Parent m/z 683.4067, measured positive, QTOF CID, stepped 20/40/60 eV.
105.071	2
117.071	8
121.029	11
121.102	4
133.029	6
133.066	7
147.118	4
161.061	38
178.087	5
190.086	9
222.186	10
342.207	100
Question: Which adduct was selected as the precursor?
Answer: [2M+H]+
Question: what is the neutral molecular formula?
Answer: C21H27NO3
Question: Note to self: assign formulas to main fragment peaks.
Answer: 342.207 C21H28NO3+; 161.061 C10H9O2+; 133.066 C9H9O+; 121.029 C7H5O2+; 117.071 C9H9+
Question: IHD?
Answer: 9
Question: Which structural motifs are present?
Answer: amide; benzene ring
Question: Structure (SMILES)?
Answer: c1(OC2CC2)ccccc1C(=O)N1CC2(CCC2)C1C1CCOCC1
